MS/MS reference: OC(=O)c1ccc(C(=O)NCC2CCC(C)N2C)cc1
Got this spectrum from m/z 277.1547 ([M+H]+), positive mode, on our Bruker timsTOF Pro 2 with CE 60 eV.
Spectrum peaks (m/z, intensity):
       m/z        I %      label
================================
   121.029        100    C7H5O2+
   149.026         79    C11H3N+
   112.112         43    C7H14N+
    98.097         32    C6H12N+
    93.034         17     C6H5O+
    82.065         15     C5H8N+
    96.081          9    C6H10N+
    79.055          9      C6H7+
    75.023          8      C6H3+
    84.082          8    C5H10N+
   103.018          7     C7H3O+
    81.071          6      C6H9+
    70.066          6     C4H8N+
    77.039          5      C6H5+
    97.090          5    C6H11N+
    74.015          5      C6H2+
    83.073          4     C5H9N+
   139.039          3
